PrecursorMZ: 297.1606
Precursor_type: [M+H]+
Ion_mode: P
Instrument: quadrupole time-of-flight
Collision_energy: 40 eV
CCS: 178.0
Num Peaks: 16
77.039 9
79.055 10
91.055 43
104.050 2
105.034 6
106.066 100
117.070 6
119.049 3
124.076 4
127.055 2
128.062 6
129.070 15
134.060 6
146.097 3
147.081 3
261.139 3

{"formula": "C18H20N2O2", "fragments": "129.070 C10H9+; 106.066 C7H8N+; 91.055 C7H7+", "diagnostic_ions": "91.055 = benzyl/tropylium, 77.039 = phenyl", "smiles": "Cc1cnc(C(=O)NC2CCOC2c2ccccc2)cc1C", "name": "rac-4,5-dimethyl-N-[(2R,3S)-2-phenyloxolan-3-yl]pyridine-2-carboxamide"}
